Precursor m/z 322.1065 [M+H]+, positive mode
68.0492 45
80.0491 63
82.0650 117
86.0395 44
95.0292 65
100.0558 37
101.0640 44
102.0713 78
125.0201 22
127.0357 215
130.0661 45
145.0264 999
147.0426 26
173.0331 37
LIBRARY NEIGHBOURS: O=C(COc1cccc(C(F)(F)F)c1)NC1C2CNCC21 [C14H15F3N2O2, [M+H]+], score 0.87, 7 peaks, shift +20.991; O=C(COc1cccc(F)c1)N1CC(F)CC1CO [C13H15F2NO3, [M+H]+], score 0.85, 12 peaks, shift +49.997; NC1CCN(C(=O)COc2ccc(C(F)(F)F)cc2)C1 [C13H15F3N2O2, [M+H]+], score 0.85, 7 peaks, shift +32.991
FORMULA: C14H15F4NO3
FRAGMENTS: 145.0264 C7H4F3+; 127.0357 C7H5F2+; 102.0713 C5H9FN+; 82.0650 C5H8N+; 80.0491 C5H6N+
RDBE: 6
GROUPS: amide, alcohol, benzene ring, pyrrolidine, trifluoromethyl
SMILES: O=C(COc1ccc(C(F)(F)F)cc1)N1CC(F)CC1CO
NAME: 1-[(2S,4S)-4-fluoro-2-(hydroxymethyl)pyrrolidin-1-yl]-2-[4-(trifluoromethyl)phenoxy]ethan-1-one
INSTRUMENT: Bruker timsTOF Pro 2
COLLISION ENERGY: 60 eV
CCS: 171.2
